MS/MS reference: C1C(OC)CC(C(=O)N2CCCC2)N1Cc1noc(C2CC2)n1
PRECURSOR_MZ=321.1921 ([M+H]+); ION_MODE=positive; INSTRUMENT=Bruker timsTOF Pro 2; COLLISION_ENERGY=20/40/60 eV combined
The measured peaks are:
80.0499 10 C5H6N+
84.0814 28 C5H10N+
95.0609 9 C5H7N2+
114.0921 3 C6H12NO+
122.0720 46 C6H8N3+
172.0878 7 C10H10N3+
190.0984 5 C10H12N3O+
211.1450 22 C11H19N2O2+
222.1248 100 C11H16N3O2+
321.1925 31 C16H25N4O3+
